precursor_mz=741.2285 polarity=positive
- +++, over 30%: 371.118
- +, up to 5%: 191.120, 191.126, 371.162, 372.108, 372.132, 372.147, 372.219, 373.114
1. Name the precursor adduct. [2M+H]+
2. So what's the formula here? C18H18N4O3S
3. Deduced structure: O=C(c1ccccc1)N1CCN(S(=O)(=O)c2c[nH]c3ncccc23)CC1
4. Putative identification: 1-benzoyl-4-{1H-pyrrolo[2,3-b]pyridine-3-sulfonyl}piperazine
5. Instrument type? Bruker timsTOF Pro 2
6. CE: 20 eV
7. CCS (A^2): 254.0
